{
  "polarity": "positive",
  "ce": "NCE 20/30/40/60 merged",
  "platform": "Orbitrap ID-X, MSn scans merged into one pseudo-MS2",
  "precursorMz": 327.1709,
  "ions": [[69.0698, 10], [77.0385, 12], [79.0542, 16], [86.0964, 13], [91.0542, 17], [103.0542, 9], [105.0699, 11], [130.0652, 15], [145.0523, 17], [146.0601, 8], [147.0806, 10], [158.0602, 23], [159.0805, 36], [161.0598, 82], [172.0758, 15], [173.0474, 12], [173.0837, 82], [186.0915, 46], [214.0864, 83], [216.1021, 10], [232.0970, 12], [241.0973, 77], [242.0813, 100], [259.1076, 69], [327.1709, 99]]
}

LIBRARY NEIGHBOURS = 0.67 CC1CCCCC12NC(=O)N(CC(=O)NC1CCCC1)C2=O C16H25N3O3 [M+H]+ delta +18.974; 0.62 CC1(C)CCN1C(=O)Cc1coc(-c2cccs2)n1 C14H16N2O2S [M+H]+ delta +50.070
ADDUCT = [M+H]+
FORMULA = C19H22N2O3
SMILES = CC1Cc2cc(-c3cc(CC(=O)NC4CCCC4)no3)ccc2O1
